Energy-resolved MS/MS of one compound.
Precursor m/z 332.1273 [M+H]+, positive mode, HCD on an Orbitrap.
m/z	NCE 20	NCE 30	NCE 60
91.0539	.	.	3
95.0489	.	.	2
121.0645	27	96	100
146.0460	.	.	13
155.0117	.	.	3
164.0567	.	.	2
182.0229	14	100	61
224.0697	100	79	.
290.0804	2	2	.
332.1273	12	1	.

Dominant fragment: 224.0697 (C9H11ClN5+) at low energy, 121.0645 (C8H9O+) at high energy.
FORMULA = C16H18ClN5O
SMILES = COc1ccc(CNc2nc(Cl)nc3c2ncn3C(C)C)cc1
